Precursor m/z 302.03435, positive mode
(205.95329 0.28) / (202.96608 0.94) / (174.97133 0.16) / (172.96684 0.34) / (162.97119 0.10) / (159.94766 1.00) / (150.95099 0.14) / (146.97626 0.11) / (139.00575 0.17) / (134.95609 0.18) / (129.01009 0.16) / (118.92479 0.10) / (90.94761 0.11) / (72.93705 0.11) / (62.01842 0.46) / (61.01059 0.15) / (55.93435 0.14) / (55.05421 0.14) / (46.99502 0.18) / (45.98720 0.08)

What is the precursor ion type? [M+H]+
What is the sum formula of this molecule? C13H13Cl2NO3
MS2 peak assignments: 202.96608 C8H5Cl2O2+; 174.97133 C7H5Cl2O+; 159.94766 C6H2Cl2O+
Propose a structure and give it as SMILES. COc1cc(Cl)c(Cl)cc1C(=O)N1C2COCC1C2
Instrument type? Orbitrap ID-X
Which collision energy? NCE 60%
